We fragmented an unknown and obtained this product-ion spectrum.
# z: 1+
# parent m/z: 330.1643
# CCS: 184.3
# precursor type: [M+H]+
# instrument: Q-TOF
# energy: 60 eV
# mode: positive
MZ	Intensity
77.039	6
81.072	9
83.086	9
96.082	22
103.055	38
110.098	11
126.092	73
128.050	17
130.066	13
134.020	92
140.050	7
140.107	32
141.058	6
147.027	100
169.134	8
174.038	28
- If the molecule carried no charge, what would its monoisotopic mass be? 329.1562
- Composition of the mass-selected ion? C18H24N3OS+
- Main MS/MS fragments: 174.038 C10H8NS+, 140.107 C8H14NO+, 126.092 C7H12NO+, 110.098 C7H12N+, 96.082 C6H10N+
- The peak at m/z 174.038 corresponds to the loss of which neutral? C8H16N2O
- What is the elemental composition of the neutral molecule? C18H23N3OS
- Present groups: amide; tertiary amine; benzene ring; piperidine; thiazole
- Candidate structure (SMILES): C(c1ncc(-c2ccccc2)s1)N1CCC(CC(=O)NC)CC1
